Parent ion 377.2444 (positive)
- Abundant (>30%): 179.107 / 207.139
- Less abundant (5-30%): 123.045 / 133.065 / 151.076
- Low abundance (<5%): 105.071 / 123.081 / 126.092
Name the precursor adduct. [M+H]+. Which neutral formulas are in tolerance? C18H33FN2O5 (-0.6 ppm), C21H32N2O4 (+2.4 ppm), C19H37FN2S2 (-2.9 ppm), C20H35F2O2P (+7.6 ppm); 32 CHNOPSFCl formulas within 10 ppm. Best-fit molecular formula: C21H32N2O4. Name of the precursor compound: 2-(3,4-diethoxyphenyl)-N-(2,2-dimethyl-6-oxopiperidin-3-yl)-2-methylpropanamide. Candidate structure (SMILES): CCOc1ccc(C(C)(C)C(=O)NC2CCC(=O)NC2(C)C)cc1OCC. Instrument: Bruker timsTOF Pro 2. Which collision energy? 40 eV. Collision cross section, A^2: 186.8.
